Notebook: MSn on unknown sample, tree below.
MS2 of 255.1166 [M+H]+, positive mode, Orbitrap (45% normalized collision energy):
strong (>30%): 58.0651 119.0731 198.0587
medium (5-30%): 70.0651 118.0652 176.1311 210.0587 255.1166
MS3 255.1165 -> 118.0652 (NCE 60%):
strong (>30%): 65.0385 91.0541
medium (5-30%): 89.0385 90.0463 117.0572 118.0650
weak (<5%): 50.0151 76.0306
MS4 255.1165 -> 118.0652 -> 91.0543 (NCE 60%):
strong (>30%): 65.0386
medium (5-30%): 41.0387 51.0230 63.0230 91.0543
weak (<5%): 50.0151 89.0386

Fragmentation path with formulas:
C12H19N2O2S+ -(C4H11NO2S)-> C8H8N+ -(CHN)-> C7H7+
Question: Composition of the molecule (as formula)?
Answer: C12H18N2O2S
Question: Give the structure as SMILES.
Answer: CN1CCN(c2ccc(S(C)(=O)=O)cc2)CC1
